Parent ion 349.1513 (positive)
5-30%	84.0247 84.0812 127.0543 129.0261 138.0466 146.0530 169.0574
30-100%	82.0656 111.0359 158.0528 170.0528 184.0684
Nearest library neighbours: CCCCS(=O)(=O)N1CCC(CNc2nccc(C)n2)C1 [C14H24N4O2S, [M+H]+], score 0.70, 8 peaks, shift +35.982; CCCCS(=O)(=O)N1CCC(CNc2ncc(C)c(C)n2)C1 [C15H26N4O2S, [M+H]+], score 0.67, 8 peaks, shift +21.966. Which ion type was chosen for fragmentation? [M+H]+. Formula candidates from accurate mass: C11H23F3N4O3S (-0.8 ppm), C14H22F2N4O2S (+2.5 ppm), C14H25FN4OS2 (-3.9 ppm), C17H21FN4OS (+5.8 ppm), C9H20F4N8S (-7.9 ppm); 68 CHNOPSFCl formulas within 10 ppm. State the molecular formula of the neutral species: C14H22F2N4O2S. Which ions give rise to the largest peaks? 184.0684 C8H8F2N3+, 170.0528 C7H6F2N3+, 169.0574 C8H7F2N2+, 158.0528 C6H6F2N3+, 138.0466 C6H5FN3+, 129.0261 C5H3F2N2+, 84.0812 C5H10N+, 82.0656 C5H8N+. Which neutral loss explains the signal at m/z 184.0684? C6H15NO2S. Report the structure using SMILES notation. FC(F)c1ccnc(NCC2CCN(S(=O)(=O)CCCC)C2)n1. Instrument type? Bruker timsTOF Pro 2. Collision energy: 60 eV. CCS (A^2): 177.3.
